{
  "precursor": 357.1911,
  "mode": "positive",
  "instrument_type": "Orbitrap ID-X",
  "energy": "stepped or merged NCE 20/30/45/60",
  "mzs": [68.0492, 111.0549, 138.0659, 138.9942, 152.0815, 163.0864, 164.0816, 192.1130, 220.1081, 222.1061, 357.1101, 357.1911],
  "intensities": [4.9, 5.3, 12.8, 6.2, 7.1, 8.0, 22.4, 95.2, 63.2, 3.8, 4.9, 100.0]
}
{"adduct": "[M+H]+", "neutral_mass": "356.1848", "precursor_ion": "C19H25N4O3+", "formula": "C19H24N4O3", "rdbe": "10", "smiles": "COc1ccc(C)cc1NC(=O)C1CCCN(c2ccc(=O)n(C)n2)C1"}
